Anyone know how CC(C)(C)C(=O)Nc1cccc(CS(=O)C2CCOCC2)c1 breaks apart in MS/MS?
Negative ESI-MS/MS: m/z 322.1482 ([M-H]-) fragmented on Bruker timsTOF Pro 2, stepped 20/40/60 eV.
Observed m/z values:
132.0458 <189> = C8H6NO-
189.1160 <999> = C12H15NO-
220.0798 <28> = C12H14NOS-
238.0905 <127> = C12H16NO2S-
322.1484 <155> = C17H24NO3S-
CCS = 178.2
